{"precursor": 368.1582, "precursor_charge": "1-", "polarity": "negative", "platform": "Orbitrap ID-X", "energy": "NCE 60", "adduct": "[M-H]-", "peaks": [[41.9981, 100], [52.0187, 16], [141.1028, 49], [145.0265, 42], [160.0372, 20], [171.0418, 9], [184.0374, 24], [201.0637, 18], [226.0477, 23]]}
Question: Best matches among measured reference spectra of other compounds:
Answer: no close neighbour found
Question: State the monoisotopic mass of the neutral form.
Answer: 369.1664
Question: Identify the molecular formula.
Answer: C18H22F3N3O2
Question: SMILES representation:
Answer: O=C(CCC1CCNC1)NC1CC(=O)N(c2cccc(C(F)(F)F)c2)C1
